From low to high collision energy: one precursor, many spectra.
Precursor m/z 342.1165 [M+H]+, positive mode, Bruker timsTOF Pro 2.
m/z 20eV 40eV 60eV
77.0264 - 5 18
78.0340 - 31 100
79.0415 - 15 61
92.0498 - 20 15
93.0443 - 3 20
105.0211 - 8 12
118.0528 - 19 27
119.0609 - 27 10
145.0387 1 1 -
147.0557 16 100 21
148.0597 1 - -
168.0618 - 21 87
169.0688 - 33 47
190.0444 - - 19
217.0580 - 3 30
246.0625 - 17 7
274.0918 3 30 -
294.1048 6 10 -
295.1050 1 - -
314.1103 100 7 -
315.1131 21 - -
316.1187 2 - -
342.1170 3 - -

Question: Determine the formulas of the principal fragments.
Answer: 274.0918 C13H10F2N5+; 217.0580 C12H7F2N2+; 169.0688 C9H9F2N+; 168.0618 C9H8F2N+; 147.0557 C8H7N2O+; 119.0609 C7H7N2+; 93.0443 C5H5N2+; 78.0340 C5H4N+
Question: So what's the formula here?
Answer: C17H13F2N5O
Question: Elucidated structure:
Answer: c1c(C(=O)N2CCCc3cc(F)c(F)cc32)cncc1-n1ccnn1
Question: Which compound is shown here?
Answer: 6,7-difluoro-1-[5-(1H-1,2,3-triazol-1-yl)pyridine-3-carbonyl]-1,2,3,4-tetrahydroquinoline
